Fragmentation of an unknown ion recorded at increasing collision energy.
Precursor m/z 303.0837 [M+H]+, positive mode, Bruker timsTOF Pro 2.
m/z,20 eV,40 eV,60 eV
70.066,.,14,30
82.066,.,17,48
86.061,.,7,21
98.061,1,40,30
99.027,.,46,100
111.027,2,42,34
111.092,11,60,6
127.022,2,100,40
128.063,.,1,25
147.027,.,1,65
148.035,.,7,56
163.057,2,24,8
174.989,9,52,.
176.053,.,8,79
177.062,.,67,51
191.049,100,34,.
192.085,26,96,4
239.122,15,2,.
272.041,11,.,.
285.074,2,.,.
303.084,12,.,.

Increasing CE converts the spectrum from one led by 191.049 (C6H11N2O3S+) to one led by 99.027 (C5H7S+).
Fragments	272.041 C11H14NO3S2+; 191.049 C6H11N2O3S+; 174.989 C6H7O2S2+; 111.092 C6H11N2+; 111.027 C6H7S+; 99.027 C5H7S+; 98.061 C5H8NO+; 86.061 C4H8NO+
Formula	C12H18N2O3S2
Smiles	CNC(=O)C1CCN(S(=O)(=O)c2cc(C)c(C)s2)C1
Name	1-[(4,5-dimethylthiophen-2-yl)sulfonyl]-N-methylpyrrolidine-3-carboxamide
